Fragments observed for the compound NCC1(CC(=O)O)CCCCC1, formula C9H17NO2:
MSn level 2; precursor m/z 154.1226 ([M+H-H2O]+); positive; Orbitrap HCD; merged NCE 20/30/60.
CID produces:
{"mz_array": [55.018,55.054,67.054,91.054,93.070,95.085,109.101,119.085,136.112,137.096,154.122], "intensity_array": [34,8,22,9,6,10,9,9,6,41,100], "ion": ["C3H3O+","C4H7+","C5H7+","","C7H9+","C7H11+","C8H13+","C9H11+","C9H14N+","C9H13O+","C9H16NO+"]}
